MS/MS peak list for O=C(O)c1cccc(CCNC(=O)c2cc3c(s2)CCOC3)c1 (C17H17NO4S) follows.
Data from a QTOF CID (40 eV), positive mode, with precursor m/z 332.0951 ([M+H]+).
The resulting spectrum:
5-30%: [149.006 [C8H5OS+],137.006 [C7H5OS+],139.022 [C7H7OS+]]
30-100%: [131.050 [C9H7O+],165.001 [C8H5O2S+],167.017 [C8H7O2S+],103.055 [C8H7+],105.070 [C8H9+]]
Ion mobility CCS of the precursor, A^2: 171.3
